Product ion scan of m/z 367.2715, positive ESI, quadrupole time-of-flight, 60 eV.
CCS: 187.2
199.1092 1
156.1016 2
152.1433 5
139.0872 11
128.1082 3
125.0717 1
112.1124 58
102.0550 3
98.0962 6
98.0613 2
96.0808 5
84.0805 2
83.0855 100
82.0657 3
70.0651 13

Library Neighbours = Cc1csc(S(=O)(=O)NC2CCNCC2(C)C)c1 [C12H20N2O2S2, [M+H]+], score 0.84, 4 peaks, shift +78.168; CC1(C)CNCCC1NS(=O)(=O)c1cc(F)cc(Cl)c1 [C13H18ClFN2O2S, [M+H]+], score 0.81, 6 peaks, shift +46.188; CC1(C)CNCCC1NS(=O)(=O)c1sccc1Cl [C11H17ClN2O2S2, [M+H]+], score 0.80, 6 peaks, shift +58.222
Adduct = [M+H]+
Neutral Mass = 366.2631
Formula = C19H34N4O3
Fragments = 112.1124 C7H14N+; 83.0855 C6H11+; 70.0651 C4H8N+
Rdbe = 5
Groups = amide, methoxy, tertiary amine, urea, piperidine
Smiles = COCC(=O)N1CCC(NC(=O)NCC2CCN2C2CCCCC2)CC1
